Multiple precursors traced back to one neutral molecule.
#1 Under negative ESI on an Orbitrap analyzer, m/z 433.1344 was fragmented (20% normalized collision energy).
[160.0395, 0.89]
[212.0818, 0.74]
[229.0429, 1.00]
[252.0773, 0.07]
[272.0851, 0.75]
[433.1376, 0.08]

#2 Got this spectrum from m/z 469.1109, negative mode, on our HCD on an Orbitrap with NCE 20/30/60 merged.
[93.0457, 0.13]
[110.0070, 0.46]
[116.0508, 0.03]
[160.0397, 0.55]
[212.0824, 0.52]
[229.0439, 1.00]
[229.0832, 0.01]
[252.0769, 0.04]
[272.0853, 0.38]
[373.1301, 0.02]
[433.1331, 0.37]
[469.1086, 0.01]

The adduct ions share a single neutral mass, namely 434.1417 from 433.1344 as [M-H]-, 434.1415 from 469.1109 as [M+Cl]-.
1. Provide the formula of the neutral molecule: C23H22N4O3S
2. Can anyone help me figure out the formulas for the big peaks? from the [M+Cl]- precursor, 433.1331 C23H21N4O3S-; 229.0439 C12H9N2OS-; 160.0397 C9H6NO2-; 110.0070 C5H4NS-; 93.0457 C5H5N2-
3. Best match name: N-PHENYL-6-({2-[2-(PHENYLFORMAMIDO)ACETAMIDO]ETHYL}SULFANYL)PYRIDINE-3-CARBOXAMIDE
4. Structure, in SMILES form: C(CSc1ccc(C(=O)Nc2ccccc2)cn1)NC(=O)CNC(=O)c1ccccc1
